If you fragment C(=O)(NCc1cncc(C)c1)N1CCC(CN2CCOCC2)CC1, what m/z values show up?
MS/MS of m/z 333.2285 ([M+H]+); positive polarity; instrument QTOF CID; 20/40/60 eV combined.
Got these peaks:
98.0970 (100.0) <C6H12N+>
100.0768 (27.7) <C5H10NO+>
107.0734 (22.6) <C7H9N+>
149.0714 (91.0) <C8H9N2O+>
185.1660 (13.0) <C10H21N2O+>
211.1446 (31.8) <C11H19N2O2+>
246.1604 (8.6) <C14H20N3O+>
333.2291 (75.3) <C18H29N4O2+>
CCS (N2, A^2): 176.3
